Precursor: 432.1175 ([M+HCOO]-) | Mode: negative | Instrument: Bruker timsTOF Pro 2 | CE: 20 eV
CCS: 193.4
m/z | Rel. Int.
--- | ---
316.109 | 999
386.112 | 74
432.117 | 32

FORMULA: C20H16F3N3O2
SMILES: O=C(c1cc(-c2ccncc2)nc2ccccc12)N1CCC(O)(C(F)(F)F)C1
NAME: 1-[2-(pyridin-4-yl)quinoline-4-carbonyl]-3-(trifluoromethyl)pyrrolidin-3-ol
